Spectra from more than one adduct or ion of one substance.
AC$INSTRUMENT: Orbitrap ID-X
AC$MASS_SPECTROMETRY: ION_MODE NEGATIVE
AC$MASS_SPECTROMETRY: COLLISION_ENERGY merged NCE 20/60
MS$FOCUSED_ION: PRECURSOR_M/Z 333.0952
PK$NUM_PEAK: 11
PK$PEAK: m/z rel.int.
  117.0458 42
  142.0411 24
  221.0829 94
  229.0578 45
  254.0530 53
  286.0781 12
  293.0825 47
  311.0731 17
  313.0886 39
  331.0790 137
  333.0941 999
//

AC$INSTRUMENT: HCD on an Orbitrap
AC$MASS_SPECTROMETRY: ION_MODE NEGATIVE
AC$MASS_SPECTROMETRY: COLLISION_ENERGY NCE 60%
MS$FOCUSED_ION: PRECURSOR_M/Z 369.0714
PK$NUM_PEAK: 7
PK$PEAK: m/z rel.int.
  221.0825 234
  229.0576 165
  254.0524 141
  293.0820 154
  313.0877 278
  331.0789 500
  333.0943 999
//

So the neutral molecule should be 334.1025 from 333.0952 as [M-H]-, 334.1020 from 369.0714 as [M+Cl]-.
1. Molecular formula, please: C19H12F2N4
2. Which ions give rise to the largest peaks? from the [M-H]- precursor, 313.0886 C19H10FN4-, 293.0825 C19H9N4-, 254.0530 C14H6F2N3-, 221.0829 C13H9N4-
3. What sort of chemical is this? Diazines / Pyrimidines and pyrimidine derivatives
4. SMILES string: Fc1ccc(Nc2nc(-c3ccncc3)nc3ccccc23)cc1F
